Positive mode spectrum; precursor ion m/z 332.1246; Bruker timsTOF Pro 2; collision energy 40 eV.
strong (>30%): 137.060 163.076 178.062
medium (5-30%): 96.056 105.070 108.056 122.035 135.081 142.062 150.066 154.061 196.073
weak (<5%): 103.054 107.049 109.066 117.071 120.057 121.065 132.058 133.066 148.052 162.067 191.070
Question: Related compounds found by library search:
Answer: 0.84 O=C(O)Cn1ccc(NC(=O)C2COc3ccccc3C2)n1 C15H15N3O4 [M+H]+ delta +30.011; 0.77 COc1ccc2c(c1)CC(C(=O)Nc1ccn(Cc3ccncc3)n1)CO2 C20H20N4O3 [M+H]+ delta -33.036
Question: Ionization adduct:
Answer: [M+H]+
Question: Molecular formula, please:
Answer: C16H17N3O5
Question: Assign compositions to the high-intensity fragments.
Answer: 178.062 C8H8N3O2+, 163.076 C10H11O2+, 137.060 C8H9O2+, 135.081 C9H11O+, 96.056 C4H6N3+
Question: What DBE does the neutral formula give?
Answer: 10
Question: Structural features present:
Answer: carboxylic acid, amide, methoxy, benzene ring, pyrazole
Question: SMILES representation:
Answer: COc1ccc2c(c1)OCC(C(=O)Nc1ccn(CC(=O)O)n1)C2
